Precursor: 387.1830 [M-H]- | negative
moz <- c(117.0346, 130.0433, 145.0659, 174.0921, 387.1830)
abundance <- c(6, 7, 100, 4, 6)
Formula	C23H24N4O2
Smiles	CC(NC(=O)N1CC=C(c2ccc(O)cc2)CC1)c1ccccc1-n1cccn1
Name	4-(4-hydroxyphenyl)-N-{1-[2-(1H-pyrazol-1-yl)phenyl]ethyl}-1,2,3,6-tetrahydropyridine-1-carboxamide
Instrument	Bruker timsTOF Pro 2
Collision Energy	20/40/60 eV combined
Ccs	202.8
